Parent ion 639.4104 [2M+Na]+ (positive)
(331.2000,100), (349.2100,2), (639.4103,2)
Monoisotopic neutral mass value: 308.2100
What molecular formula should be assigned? C17H28N2O3
Which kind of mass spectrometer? Bruker timsTOF Pro 2
Energy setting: 20 eV
Collision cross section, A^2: 239.4
